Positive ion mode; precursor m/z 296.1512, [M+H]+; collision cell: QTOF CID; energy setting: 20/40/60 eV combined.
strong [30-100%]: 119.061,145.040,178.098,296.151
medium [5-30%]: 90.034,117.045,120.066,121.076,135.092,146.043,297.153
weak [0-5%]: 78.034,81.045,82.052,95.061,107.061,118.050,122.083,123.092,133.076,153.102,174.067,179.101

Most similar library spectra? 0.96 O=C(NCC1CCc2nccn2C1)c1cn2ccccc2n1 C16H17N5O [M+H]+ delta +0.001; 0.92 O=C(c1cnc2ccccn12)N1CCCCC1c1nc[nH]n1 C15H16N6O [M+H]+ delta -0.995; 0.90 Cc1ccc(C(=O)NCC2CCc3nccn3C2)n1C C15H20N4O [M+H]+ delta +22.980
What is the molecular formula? C16H17N5O
Any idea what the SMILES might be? O=C(NCC1CCc2nccn2C1)c1cnc2ccccn12
Name: N-({5H,6H,7H,8H-imidazo[1,2-a]pyridin-6-yl}methyl)imidazo[1,2-a]pyridine-3-carboxamide
